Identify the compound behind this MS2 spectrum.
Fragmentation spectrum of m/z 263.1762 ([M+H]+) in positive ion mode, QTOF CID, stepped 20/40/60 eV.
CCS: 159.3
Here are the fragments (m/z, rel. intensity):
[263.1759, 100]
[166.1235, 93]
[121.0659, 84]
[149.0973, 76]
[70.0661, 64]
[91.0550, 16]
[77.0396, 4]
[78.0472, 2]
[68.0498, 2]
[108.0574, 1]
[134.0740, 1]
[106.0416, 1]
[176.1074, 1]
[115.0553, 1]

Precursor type [M+H]+; M(neutral) = 263.1762 - 1.0073 = 262.1689 Da.
8 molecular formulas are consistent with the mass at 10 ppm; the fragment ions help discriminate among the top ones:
C8H22N8S +0.4 ppm, 47%
C12H23FN2O3 -1.3 ppm, 19%
C15H22N2O2 +3.0 ppm, 100%
C10H23ClN6 +6.3 ppm, 65%
C8H19FN8O +8.9 ppm, 70%
Fragment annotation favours C15H22N2O2, with a +3.0 ppm error and RDBE of 6.
Main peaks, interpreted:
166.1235 C10H16NO+, loss of C5H7NO
149.0973 C10H13O+, loss of C5H10N2O
121.0659 C8H9O+, loss of C7H14N2O
91.0550 C7H7+, loss of C8H16N2O2; benzyl/tropylium
77.0396 C6H5+, loss of C9H18N2O2; phenyl
70.0661 C4H8N+, loss of C11H15NO2; pyrrolinium (proline/pyrrolidine immonium)
The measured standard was N-[1-(3-methoxyphenyl)propan-2-yl]pyrrolidine-2-carboxamide (C15H22N2O2), SMILES COc1cccc(CC(C)NC(=O)C2CCCN2)c1.
